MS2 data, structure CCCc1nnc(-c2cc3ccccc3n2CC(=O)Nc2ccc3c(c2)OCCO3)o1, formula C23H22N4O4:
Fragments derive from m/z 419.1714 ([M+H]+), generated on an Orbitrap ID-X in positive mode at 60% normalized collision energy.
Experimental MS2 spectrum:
70.0650 4%
89.0385 2% = C7H5+
97.0758 12%
116.0493 8% = C8H6N+
144.0442 100% = C9H6NO+
161.0469 3%
171.0552 32% = C10H7N2O+
172.0630 12% = C10H8N2O+
240.1129 66% = C14H14N3O+
